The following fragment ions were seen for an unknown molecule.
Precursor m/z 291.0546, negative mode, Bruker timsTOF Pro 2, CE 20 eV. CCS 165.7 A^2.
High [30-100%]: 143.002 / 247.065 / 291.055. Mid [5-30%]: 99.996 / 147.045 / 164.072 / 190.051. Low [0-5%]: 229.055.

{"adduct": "[M-H]-", "formula": "C14H13ClN2O3", "name": "(2R)-2-[(4-chloro-1H-pyrrol-2-yl)formamido]-3-phenylpropanoic acid", "smiles": "c1cccc(CC(NC(=O)c2cc(Cl)c[nH]2)C(=O)O)c1"}
